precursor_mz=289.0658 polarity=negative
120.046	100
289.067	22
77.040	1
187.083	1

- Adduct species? [M-H]-
- What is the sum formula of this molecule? C14H14N2O3S
- Fragmentation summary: 120.046 C7H6NO-
- Proposed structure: Cc1nc(C)c(CNC(=O)c2cccc(C(=O)O)c2)s1
- Instrument: Bruker timsTOF Pro 2
- Collision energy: 20/40/60 eV combined
- CCS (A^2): 179.5
